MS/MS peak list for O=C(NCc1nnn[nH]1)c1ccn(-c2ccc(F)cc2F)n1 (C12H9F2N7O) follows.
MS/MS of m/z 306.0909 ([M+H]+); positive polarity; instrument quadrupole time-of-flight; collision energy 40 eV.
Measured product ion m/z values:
132.024(24)
152.031(173)
159.036(136) C9H4FN2+
178.034(53) C9H4F2N2+
179.042(90) C9H5F2N2+
206.053(64) C10H6F2N3+
207.037(999) C10H5F2N2O+
